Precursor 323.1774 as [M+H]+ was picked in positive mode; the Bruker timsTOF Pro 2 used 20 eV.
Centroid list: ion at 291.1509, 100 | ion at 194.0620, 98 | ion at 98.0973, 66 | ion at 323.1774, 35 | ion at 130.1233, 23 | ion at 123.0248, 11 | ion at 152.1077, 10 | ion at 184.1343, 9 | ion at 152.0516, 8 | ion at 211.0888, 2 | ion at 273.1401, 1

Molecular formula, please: C17H23FN2O3
Canonical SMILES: COC1(C)CCN(C(=O)CCNC(=O)c2ccc(F)cc2)CC1
Name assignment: 4-fluoro-N-[3-(4-methoxy-4-methylpiperidin-1-yl)-3-oxopropyl]benzamide
